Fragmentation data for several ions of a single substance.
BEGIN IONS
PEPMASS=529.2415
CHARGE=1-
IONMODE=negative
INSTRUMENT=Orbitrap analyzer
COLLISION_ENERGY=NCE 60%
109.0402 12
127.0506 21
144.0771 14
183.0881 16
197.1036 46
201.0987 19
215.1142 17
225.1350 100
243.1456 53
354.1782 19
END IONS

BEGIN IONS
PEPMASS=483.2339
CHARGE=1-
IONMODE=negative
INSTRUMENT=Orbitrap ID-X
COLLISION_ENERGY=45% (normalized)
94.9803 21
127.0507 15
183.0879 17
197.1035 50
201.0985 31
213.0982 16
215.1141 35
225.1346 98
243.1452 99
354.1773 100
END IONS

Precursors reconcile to 484.2433 from 529.2415 as [M+HCOO]-; 484.2412 from 483.2339 as [M-H]-.
FORMULA: C24H32N6O5
FRAGMENTS: from the [M-H]- precursor, 354.1773 C15H24N5O5-
CLASS: Carboxylic acids and derivatives
NP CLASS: Amino acids and Peptides; Oligopeptides; Cyclic peptides
NAME: Segetalin b
SMILES: O=C1NCC(=O)NC(C(C)C)C(=O)NC(C)C(=O)NC(Cc2c[nH]c3ccccc23)C(=O)NC1C
MAIN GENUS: Gypsophila
